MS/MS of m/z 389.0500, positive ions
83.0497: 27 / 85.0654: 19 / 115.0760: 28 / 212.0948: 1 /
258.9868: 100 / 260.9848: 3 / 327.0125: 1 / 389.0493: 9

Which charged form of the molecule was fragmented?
[M+H]+
Molecular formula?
C18H17BrN2O3
Identify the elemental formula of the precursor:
C18H18BrN2O3+
Report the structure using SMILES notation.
COC(c1nc(-c2cc(Br)c3ccccc3c2)no1)C1CCOC1
Instrument:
Bruker timsTOF Pro 2
Energy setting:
20 eV
Collision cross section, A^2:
181.2
